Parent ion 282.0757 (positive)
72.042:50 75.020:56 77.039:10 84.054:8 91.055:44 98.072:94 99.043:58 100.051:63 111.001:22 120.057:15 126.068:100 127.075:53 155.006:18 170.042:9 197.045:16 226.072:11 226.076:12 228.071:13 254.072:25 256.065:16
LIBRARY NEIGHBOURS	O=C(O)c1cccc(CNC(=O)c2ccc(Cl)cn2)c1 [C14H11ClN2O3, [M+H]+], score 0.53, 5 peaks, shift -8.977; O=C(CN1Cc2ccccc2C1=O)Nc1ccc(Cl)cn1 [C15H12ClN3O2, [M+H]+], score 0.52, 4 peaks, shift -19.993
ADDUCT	[M+H]+
NEUTRAL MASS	281.0680
CANDIDATE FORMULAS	C8H12F5NO4 (-0.8 ppm), C11H12ClN5O2 (+1.7 ppm), C9H11N7O2S (-3.8 ppm); 38 CHNOPSFCl formulas within 10 ppm
FORMULA	C11H12ClN5O2
PRECURSOR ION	C11H13ClN5O2+
SMILES	O=C(Cn1cnnn1)NCCOc1ccc(Cl)cc1
INSTRUMENT	Bruker timsTOF Pro 2
COLLISION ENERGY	20/40/60 eV combined
CCS	157.9
